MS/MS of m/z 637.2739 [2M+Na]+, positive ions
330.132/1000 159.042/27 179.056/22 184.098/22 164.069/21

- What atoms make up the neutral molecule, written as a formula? C16H21NO5
- Note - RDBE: 7
- Translate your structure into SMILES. COc1ccccc1OCC(=O)N1CCOCC12CCOC2
- MS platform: Bruker timsTOF Pro 2
- Energy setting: 60 eV
- Collision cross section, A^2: 239.8
